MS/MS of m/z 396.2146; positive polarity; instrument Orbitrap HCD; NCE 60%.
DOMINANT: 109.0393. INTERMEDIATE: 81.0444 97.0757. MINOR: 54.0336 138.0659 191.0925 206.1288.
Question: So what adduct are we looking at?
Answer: [M+H]+
Question: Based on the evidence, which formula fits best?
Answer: C20H25N7O2
Question: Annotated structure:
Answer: Cc1cc(C)n(-c2cc(OCC3CCN(C(=O)c4cncn4C)CC3)ncn2)n1
